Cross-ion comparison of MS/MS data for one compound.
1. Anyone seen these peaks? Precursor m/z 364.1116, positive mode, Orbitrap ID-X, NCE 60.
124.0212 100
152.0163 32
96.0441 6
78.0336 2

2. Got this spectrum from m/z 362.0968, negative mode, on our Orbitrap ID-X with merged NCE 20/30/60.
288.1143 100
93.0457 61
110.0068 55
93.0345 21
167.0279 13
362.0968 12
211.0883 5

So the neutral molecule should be 363.1043 from 364.1116 as [M+H]+, 363.1041 from 362.0968 as [M-H]-.
Which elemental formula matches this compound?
C20H17N3O2S
Give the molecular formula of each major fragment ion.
from the [M-H]- precursor, 211.0883 C13H11N2O-, 167.0279 C7H7N2OS-, 110.0068 C5H4NS-, 93.0345 C6H5O-
Enter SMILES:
O=C(CSc1ccccn1)NN=Cc1cccc(Oc2ccccc2)c1
